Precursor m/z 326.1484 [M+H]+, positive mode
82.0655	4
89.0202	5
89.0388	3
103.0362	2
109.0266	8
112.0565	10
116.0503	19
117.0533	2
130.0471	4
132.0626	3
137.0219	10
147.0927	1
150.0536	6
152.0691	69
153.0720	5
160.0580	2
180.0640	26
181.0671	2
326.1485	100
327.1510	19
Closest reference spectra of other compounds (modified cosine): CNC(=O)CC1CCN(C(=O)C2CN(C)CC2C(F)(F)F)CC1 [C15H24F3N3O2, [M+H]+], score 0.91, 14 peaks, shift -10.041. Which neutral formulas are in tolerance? C16H18F3N3O (+2.9 ppm), C16H21F2N3S (-4.0 ppm), C18H19N3O3 (-4.7 ppm), C19H17F2N3 (+6.4 ppm), C12H25Cl2N5O (-7.7 ppm); 38 CHNOPSFCl formulas within 10 ppm. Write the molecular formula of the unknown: C16H18F3N3O. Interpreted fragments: 180.0640 C7H9F3NO+, 152.0691 C6H9F3N+, 150.0536 C6H7F3N+, 137.0219 C5H4F3O+, 109.0266 C4H4F3+. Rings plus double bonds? 8. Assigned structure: C1C(C(=O)N(C)Cc2cccc(C#N)c2)C(C(F)(F)F)CN1C. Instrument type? Bruker timsTOF Pro 2. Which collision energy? 20/40/60 eV combined. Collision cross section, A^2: 173.1.
